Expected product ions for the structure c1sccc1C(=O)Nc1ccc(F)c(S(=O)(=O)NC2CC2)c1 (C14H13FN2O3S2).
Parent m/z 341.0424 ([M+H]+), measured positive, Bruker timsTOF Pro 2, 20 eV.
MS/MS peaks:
M/Z | intensity
----- | -----
110.9904 | 221
171.0563 | 185
187.0436 | 587
219.0155 | 999
220.0230 | 709
251.9953 | 269
267.9898 | 284
270.0026 | 281
Collision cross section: 180.9
